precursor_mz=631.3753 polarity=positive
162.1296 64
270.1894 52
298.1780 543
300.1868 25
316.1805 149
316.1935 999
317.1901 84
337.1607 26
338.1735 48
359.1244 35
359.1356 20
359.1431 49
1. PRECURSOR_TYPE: [2M+H]+
2. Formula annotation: C19H25NO3
3. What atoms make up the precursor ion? C38H51N2O6+
4. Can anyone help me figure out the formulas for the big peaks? 316.1935 C19H26NO3+, 298.1780 C19H24NO2+, 162.1296 C11H16N+
5. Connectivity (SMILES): O=C(O)C1CCC(C(=O)N2CCC(Cc3ccccc3)C2)CC1
6. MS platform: Bruker timsTOF Pro 2
7. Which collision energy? 40 eV
8. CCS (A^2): 250.0
